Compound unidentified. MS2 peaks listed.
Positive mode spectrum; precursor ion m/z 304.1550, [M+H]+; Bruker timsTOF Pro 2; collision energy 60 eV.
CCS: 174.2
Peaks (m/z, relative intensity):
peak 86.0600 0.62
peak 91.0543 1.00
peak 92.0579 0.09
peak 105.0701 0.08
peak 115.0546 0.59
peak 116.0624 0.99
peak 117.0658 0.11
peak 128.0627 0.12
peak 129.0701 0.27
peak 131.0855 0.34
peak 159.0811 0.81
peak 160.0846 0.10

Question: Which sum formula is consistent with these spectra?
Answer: C17H21NO4
Question: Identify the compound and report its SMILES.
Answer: COC(=O)CCCNC(=O)Cc1coc2c(C)c(C)ccc12
